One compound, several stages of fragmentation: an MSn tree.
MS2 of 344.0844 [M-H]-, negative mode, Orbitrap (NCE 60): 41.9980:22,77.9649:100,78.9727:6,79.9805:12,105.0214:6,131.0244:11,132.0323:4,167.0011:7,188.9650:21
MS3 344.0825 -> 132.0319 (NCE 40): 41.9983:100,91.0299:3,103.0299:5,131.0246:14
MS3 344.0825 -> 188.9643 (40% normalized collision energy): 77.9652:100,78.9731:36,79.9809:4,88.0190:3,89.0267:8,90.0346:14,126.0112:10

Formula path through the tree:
C14H19ClN3O3S- -(C7H15ClNO2S)-> C7H4N2O-
Provide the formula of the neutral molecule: C14H20ClN3O3S
Identified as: clopamide
Candidate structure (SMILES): O=S(N)(=O)c1cc(C(=O)NN2C(C)CCCC2C)ccc1Cl
